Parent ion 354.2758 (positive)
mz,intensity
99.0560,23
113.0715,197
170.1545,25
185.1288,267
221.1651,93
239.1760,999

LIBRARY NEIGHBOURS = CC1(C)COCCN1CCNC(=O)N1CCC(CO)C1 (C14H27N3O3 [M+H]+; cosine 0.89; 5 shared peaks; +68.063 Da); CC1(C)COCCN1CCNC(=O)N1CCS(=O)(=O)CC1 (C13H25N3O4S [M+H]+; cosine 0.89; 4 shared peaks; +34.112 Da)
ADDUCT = [M+H]+
NEUTRAL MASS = 353.2678
FORMULA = C19H35N3O3
FRAGMENTS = 239.1760 C13H23N2O2+; 221.1651 C13H21N2O+; 185.1288 C9H17N2O2+; 113.0715 C5H9N2O+
SMILES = CC1(C)COCCN1CCNC(=O)N1CCC(O)C(C2CCCC2)C1
INSTRUMENT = Bruker timsTOF Pro 2
COLLISION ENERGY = 40 eV
CCS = 188.7
